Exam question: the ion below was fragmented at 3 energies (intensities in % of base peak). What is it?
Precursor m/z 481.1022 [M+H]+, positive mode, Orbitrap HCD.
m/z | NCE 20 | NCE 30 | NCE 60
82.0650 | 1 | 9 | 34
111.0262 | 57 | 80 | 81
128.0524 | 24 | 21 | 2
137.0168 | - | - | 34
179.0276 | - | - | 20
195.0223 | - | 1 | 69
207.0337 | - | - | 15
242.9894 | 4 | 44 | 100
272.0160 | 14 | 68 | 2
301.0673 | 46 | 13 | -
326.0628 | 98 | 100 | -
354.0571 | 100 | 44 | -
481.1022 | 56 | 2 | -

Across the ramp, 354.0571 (C14H16N3O4S2+) is the base peak at the low end and 242.9894 (C8H7N2O3S2+) at the high end.
Question: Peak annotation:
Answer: 354.0571 C14H16N3O4S2+; 326.0628 C13H16N3O3S2+; 301.0673 C12H17N2O3S2+; 272.0160 C9H10N3O3S2+; 242.9894 C8H7N2O3S2+; 179.0276 C8H7N2OS+; 137.0168 C6H5N2S+; 128.0524 C6H10NS+
Question: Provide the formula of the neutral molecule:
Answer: C20H24N4O4S3
Question: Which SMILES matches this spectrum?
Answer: c1(-c2cc(S(=O)(=O)N3CCC(C(=O)NCCc4cccs4)CC3)c(C)s2)noc(C)n1
